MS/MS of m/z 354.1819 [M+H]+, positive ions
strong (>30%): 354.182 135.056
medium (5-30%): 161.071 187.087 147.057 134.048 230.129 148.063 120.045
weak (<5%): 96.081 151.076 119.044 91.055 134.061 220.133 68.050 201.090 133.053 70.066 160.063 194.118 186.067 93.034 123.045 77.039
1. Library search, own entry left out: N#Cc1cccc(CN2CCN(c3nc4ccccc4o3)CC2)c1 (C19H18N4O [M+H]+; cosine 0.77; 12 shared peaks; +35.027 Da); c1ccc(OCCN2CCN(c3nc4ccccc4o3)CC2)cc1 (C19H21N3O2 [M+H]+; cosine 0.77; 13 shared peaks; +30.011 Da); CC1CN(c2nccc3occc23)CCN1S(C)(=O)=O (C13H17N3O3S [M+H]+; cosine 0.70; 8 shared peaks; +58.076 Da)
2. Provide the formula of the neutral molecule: C20H23N3O3
3. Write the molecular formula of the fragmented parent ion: C20H24N3O3+
4. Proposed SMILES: COc1ccc(OCCN2CCN(c3nc4ccccc4o3)CC2)cc1
5. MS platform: Bruker timsTOF Pro 2
6. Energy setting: stepped 20/40/60 eV
7. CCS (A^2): 190.3
